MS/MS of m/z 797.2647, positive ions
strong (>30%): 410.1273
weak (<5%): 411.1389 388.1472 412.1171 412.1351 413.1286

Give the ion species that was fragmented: [2M+Na]+
Anyone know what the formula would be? C18H21N5O3S
Instrument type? Bruker timsTOF Pro 2
Energy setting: 20 eV
Collision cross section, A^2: 255.5
